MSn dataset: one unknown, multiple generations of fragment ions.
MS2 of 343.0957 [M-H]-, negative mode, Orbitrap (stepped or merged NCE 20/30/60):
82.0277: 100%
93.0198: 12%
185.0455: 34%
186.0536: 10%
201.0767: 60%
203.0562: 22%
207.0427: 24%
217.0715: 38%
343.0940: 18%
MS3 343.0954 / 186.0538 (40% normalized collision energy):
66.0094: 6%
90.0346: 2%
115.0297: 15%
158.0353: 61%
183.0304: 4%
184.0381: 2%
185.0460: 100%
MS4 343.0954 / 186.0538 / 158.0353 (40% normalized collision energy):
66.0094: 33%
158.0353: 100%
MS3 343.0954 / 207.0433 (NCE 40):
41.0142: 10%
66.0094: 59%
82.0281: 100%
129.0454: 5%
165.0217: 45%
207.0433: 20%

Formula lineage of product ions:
C17H16ClN4O2-, minus C8H10ClO gives C9H6N4O-, minus CH2N gives C8H4N3O-
1. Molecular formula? C17H17ClN4O2
2. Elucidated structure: COc1cccc(CNc2ncn[nH]2)c1OCc1ccc(Cl)cc1
3. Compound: N-{2-[(4-chlorobenzyl)oxy]-3-methoxybenzyl}-4H-1,2,4-triazol-3-amine
